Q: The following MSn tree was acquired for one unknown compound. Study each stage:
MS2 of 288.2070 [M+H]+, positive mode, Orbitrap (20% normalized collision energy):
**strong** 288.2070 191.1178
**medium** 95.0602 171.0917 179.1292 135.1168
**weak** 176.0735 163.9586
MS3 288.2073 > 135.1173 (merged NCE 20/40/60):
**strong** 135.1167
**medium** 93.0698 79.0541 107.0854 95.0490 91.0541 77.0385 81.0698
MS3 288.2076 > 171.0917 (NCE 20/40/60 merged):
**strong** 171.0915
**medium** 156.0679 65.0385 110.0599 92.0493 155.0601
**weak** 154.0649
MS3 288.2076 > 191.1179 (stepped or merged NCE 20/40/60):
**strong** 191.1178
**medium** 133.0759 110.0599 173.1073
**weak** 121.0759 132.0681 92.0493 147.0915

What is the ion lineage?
C17H26N3O+ -(C7H11N3O)-> C10H15+
C17H26N3O+ -(C6H15NO)-> C11H11N2+
C17H26N3O+ -(C6H11N)-> C11H15N2O+
Formula: C17H25N3O
Smiles: OC1CC2CN(CC3CCCC3)Cc3cccnc3N2C1
